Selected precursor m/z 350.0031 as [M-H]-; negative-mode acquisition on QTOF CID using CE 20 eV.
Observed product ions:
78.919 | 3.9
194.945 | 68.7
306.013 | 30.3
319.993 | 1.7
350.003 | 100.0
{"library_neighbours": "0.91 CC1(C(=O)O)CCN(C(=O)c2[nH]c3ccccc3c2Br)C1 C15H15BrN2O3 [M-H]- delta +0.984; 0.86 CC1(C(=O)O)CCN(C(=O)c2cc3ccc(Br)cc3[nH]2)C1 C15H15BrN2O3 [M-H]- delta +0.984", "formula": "C15H14BrNO4", "diagnostic_ions": "78.919 = bromide", "smiles": "CC1(C(=O)O)CCN(C(=O)c2cc3cccc(Br)c3o2)C1", "name": "1-(7-bromo-1-benzofuran-2-carbonyl)-3-methylpyrrolidine-3-carboxylic acid"}
